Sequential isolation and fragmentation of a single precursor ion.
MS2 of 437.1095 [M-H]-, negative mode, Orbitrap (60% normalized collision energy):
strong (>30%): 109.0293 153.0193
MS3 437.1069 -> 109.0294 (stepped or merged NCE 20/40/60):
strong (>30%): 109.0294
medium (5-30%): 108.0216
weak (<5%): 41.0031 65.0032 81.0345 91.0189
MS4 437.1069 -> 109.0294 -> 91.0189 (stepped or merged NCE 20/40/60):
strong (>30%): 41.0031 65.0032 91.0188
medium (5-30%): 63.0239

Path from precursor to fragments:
C20H21O11- -(C14H16O9)-> C6H5O2- -(H2O)-> C6H3O-
FORMULA: C20H22O11
CLASS: Carbohydrates and carbohydrate conjugates
SMILES: O=C(OCc1ccc(OC2OC(CO)C(O)C(O)C2O)c(O)c1)c1ccc(O)c(O)c1
NAME: Oreganol
